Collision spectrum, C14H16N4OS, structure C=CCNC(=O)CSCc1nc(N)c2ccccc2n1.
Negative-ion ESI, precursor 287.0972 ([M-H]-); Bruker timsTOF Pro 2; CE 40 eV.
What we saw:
**intermediate [5-30%]** 170.072 189.037
**dominant [>30%]** 117.046 158.072 188.030
